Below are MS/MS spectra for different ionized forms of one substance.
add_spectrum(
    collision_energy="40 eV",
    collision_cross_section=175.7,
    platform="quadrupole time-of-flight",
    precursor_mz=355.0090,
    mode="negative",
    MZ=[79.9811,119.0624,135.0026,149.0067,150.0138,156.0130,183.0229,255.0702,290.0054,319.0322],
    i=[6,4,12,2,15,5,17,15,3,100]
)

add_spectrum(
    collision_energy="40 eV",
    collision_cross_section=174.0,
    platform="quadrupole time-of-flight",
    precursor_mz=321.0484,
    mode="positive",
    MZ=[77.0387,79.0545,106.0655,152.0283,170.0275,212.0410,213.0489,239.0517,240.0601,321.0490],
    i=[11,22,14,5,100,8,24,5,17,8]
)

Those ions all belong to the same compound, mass 320.0396 from 355.0090 as [M+Cl]-, 320.0411 from 321.0484 as [M+H]+.
1. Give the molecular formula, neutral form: C13H12N4O2S2
2. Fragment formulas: from the [M+H]+ precursor, 240.0601 C13H10N3S+, 170.0275 C7H8NO2S+, 106.0655 C7H8N+, 79.0545 C6H7+, 77.0387 C6H5+
3. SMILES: NS(=O)(=O)c1cccc(CNc2ncnc3ccsc23)c1
4. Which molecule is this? 3-[({thieno[3,2-d]pyrimidin-4-yl}amino)methyl]benzene-1-sulfonamide
